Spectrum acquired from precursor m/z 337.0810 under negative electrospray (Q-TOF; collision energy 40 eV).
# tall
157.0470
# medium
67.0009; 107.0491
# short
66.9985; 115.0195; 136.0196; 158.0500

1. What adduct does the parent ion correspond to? [M-H]-
2. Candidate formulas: C16H13F3N2O3 (+1.3 ppm), C10H14F3N6O2P (+4.4 ppm), C9H10F4N8O2 (+5.9 ppm), C13H14N4O7 (+6.0 ppm), C13H23Cl2F3S (+9.8 ppm); 100 CHNOPSFCl formulas within 10 ppm
3. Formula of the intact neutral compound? C16H13F3N2O3
4. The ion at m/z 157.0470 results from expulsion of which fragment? C8H5FN2O2
5. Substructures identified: amide, benzene ring, aryl fluoride
6. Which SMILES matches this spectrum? NC(=O)c1cc(NC(=O)Cc2cccc(OC(F)F)c2)ccc1F
